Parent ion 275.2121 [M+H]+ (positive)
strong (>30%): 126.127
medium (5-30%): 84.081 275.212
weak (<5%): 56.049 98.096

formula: C17H26N2O
fragments: 126.127 C8H16N+, 98.096 C6H12N+, 84.081 C5H10N+
groups: amide; tertiary amine; benzene ring; piperidine
name: Ropivacaine
smiles: N1(CCC)CCCCC1C(=O)Nc1c(C)cccc1C
instrument: Orbitrap ID-X
collision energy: NCE 20/30/60 merged
